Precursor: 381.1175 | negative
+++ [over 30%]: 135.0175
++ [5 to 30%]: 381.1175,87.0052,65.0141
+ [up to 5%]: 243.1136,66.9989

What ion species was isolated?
[M-H]-
So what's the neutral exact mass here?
382.1253
What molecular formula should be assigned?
C17H17F3N4O3
What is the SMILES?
Cc1c(NC(=O)c2cc(C(F)(F)F)[nH]n2)cccc1C(=O)N1CCOCC1
MS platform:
Orbitrap ID-X, MSn scans merged into one pseudo-MS2
Which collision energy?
stepped or merged NCE 20/40/45/60
